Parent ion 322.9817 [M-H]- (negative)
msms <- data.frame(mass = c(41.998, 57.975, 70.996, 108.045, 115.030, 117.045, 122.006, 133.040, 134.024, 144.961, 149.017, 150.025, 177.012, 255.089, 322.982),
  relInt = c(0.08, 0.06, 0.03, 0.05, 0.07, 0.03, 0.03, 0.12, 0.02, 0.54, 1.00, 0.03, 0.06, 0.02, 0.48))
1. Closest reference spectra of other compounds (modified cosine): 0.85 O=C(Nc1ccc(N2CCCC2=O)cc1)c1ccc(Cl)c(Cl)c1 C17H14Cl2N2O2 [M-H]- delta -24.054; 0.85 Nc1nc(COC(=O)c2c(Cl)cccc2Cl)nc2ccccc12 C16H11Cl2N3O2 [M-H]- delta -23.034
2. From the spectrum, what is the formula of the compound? C14H10Cl2N2OS
3. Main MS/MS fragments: 149.017 C7H5N2S-; 144.961 C6H3Cl2-; 41.998 CNO-
4. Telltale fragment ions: 41.998 = cyanate
5. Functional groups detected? amide, nitrile, benzene ring, thiophene, aryl chloride
6. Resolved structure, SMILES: Cc1sc(NC(=O)c2ccc(Cl)cc2Cl)c(C#N)c1C
7. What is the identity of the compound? 2,4-dichloro-N-(3-cyano-4,5-dimethylthiophen-2-yl)benzamide
8. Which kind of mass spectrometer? Orbitrap ID-X
9. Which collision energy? NCE 45
